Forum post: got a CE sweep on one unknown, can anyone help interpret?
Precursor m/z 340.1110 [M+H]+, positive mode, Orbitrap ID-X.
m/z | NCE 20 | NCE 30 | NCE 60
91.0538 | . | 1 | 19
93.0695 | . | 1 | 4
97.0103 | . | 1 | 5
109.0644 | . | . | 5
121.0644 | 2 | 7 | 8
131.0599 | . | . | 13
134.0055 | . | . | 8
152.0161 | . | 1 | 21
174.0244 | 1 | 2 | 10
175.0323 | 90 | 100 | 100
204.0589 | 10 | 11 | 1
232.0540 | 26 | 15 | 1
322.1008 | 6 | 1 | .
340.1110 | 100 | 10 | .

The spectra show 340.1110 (C18H18N3O2S+) as the strongest signal at low energy, with 175.0323 (C9H7N2S+) taking its place at high energy.
formula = C18H17N3O2S
smiles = Cc1ccccc1OCC(=O)NCc1nccnc1-c1ccsc1
